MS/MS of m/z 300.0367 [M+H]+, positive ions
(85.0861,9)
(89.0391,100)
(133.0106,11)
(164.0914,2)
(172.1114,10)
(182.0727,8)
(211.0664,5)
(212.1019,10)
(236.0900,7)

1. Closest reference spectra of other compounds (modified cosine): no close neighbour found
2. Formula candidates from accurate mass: C11H13Cl2F2NO2 (+0.9 ppm), C10H13ClF2NO3P (+1.5 ppm), C12H13NO4S2 (+2.8 ppm); 54 CHNOPSFCl formulas within 10 ppm
3. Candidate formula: C12H13NO4S2
4. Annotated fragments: 133.0106 C8H5S+
5. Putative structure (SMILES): CC(CC(=O)O)NS(=O)(=O)c1cc2ccccc2s1
6. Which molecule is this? (3R)-3-(1-benzothiophene-2-sulfonamido)butanoic acid
7. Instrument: Bruker timsTOF Pro 2
8. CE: 60 eV
9. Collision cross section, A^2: 229.0
